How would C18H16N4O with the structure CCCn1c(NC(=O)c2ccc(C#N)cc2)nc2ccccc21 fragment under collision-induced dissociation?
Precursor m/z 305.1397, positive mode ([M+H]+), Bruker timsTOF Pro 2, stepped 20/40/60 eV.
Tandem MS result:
305.1403 <100> <C18H17N4O+>
130.0305 <82> <C8H4NO+>
102.0342 <74> <C7H4N+>
287.1291 <8> <C18H15N4+>
263.0930 <6> <C15H11N4O+>
133.0639 <6>
75.0231 <6> <C6H3+>
245.0826 <5> <C15H9N4+>
Collision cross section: 176.3
